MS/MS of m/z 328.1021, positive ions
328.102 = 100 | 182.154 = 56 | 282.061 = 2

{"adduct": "[M+H]+", "neutral_mass": "327.0946", "formula": "C14H22BrN3O", "fragments": "182.154 C11H20NO+", "rdbe": "5", "smiles": "C1C2CCC(CC1n1cc(Br)cn1)N2CCOCC", "instrument": "Orbitrap ID-X", "collision_energy": "NCE 20%"}
